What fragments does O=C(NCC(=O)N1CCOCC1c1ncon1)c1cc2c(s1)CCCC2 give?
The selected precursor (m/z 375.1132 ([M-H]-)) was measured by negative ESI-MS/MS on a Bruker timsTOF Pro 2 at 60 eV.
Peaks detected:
{"mzs": [69.010, 100.005, 109.011, 137.043, 238.054, 239.067], "intensities": [50, 3, 16, 100, 4, 3], "annotation": ["C2HN2O-", "", "C6H5S-", "C8H9S-", "C11H12NO3S-", "C14H11N2S-"]}
